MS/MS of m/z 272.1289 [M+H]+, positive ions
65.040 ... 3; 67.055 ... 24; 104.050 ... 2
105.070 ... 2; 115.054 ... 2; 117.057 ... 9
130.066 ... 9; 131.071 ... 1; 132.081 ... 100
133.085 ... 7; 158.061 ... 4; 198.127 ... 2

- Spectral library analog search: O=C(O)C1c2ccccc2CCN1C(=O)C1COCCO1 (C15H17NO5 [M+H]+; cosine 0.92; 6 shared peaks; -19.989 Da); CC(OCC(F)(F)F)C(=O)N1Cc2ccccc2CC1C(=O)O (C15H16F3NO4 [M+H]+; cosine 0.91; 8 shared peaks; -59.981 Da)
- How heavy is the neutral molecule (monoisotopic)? 271.1208
- Which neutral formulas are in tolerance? C9H17N7OS (+0.3 ppm), C8H19ClFN5O2 (+1.8 ppm), C16H17NO3 (+2.9 ppm), C7H22N5O2PS (-5.8 ppm); 20 CHNOPSFCl formulas within 10 ppm
- Which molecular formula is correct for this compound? C16H17NO3
- Determine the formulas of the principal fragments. 158.061 C10H8NO+; 132.081 C9H10N+; 130.066 C9H8N+; 117.057 C8H7N+; 67.055 C5H7+
- SMILES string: O=C(O)C1CCN(C(=O)C2CC=CC2)c2ccccc21
- Compound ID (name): 1-(cyclopent-3-ene-1-carbonyl)-1,2,3,4-tetrahydroquinoline-4-carboxylic acid
- Instrument: Bruker timsTOF Pro 2
- Collision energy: 40 eV
- Collision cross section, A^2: 156.6
